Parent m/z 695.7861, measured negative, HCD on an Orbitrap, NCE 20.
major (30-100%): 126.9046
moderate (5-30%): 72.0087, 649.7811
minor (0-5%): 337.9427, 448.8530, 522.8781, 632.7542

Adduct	[M+HCOO]-
Neutral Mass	650.7901
Formula	C15H12I3NO4
Fragments	649.7811 C15H11I3NO4-, 126.9046 I-, 72.0087 C2H2NO2-
Neutral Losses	CH2O2 (formic acid from the adduct) to 649.7811
Class	Amino acids, peptides, and analogues
Np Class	Amino acids and Peptides / Small peptides / Aminoacids
Groups	carboxylic acid, phenol, primary amine, benzene ring
Smiles	NC(Cc1cc(I)c(Oc2ccc(O)c(I)c2)c(I)c1)C(=O)O
Name	liothyronine
Main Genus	Homo
